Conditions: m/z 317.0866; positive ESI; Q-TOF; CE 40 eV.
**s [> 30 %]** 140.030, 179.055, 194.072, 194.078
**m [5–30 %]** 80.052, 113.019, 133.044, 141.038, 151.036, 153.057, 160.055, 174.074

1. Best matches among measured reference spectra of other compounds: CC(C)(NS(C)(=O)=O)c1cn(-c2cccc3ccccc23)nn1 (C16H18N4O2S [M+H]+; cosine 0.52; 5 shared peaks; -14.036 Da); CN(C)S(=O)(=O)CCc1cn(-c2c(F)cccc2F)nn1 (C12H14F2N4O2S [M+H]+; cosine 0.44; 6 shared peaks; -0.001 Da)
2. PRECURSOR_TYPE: [M+H]+
3. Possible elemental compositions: C8H21N4O3PS2 (+0.2 ppm), C12H14F2N4O2S (-3.9 ppm), C20H10F2N2 (-6.0 ppm), C15H10F2N4O2 (+6.8 ppm), C10H11ClF2N8 (+9.5 ppm); 64 CHNOPSFCl formulas within 10 ppm
4. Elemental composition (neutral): C12H14F2N4O2S
5. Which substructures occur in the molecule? sulfonamide; benzene ring; aryl fluoride
6. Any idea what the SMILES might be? CC(C)(NS(C)(=O)=O)c1cn(-c2cccc(F)c2F)nn1
